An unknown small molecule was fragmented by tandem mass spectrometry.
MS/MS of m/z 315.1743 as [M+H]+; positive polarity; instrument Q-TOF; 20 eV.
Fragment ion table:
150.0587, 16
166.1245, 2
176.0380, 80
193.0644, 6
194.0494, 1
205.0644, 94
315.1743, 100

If [M+H]+ is correct, the neutral compound is 315.1743 - 1.0073 = 314.1670 Da.
Taking C15H26N2O3S from the 32 candidates at 10 ppm (+1.9 ppm error, RDBE 4).
Candidate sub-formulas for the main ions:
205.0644 C7H13N2O3S+, loss of C8H14
193.0644 C6H13N2O3S+, loss of C9H14
176.0380 C6H10NO3S+, loss of C9H17N
150.0587 C5H12NO2S+, loss of C10H15NO
Fragment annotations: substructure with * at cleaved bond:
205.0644 *CNC(=O)N1CCC(S(C)(=O)=O)C1
193.0644 *NC(=O)N1CCC(S(C)(=O)=O)C1
176.0380 *C(=O)N1CCC(S(C)(=O)=O)C1
150.0587 *N1CCC(S(C)(=O)=O)C1
Everything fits N-[2-(cyclohept-1-en-1-yl)ethyl]-3-methanesulfonylpyrrolidine-1-carboxamide, C15H26N2O3S, SMILES CS(=O)(=O)C1CCN(C(=O)NCCC2=CCCCCC2)C1.
